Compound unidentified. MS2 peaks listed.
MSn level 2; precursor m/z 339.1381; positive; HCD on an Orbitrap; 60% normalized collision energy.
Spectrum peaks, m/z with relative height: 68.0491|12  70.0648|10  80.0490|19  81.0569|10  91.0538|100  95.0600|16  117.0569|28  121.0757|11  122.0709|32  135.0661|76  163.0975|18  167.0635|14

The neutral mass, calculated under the [M+H]+ assumption, is 339.1381 - 1.0073 = 338.1308 Da.
With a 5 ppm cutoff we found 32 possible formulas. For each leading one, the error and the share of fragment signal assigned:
C17H18N6S -1.6 ppm, 100%
C14H16F2N6O2 +1.6 ppm, 96%
C19H19ClN4 +3.0 ppm, 96%
C14H19FN6OS -5.0 ppm, 100%
Parsimony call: C17H18N6S (-1.6 ppm, RDBE 12) beats C14H19FN6OS, which covers the fragments equally but needs more heteroatom kinds.
Explaining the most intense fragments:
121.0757 C7H9N2+, loss of C10H10N4S
95.0600 C5H7N2+, loss of C12H12N4S
91.0538 C7H7+, loss of C10H12N6S; benzyl/tropylium
80.0490 C5H6N+, loss of C12H13N5S
Identified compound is 3-benzyl-6-(1-methyl-3-propyl-1H-pyrazol-5-yl)[1,2,4]triazolo[3,4-b][1,3,4]thiadiazole; C17H18N6S; CCCc1cc(-c2nn3c(Cc4ccccc4)nnc3s2)n(C)n1
